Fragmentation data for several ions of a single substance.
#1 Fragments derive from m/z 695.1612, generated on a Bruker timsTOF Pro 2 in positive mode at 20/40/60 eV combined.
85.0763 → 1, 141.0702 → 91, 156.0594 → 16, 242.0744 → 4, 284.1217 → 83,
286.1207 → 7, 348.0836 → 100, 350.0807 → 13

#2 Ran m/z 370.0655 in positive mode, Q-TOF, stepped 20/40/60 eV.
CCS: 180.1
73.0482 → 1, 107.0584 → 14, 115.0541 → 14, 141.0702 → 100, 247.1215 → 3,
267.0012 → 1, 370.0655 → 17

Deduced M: 347.0770 from 695.1612 as [2M+H]+; 347.0763 from 370.0655 as [M+Na]+.
{"formula": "C16H17N3O2S2", "fragments": "from the [2M+H]+ precursor, 348.0836 C16H18N3O2S2+; 141.0702 C11H9+", "smiles": "CCCNc1nnc(S(=O)(=O)Cc2cccc3ccccc23)s1"}
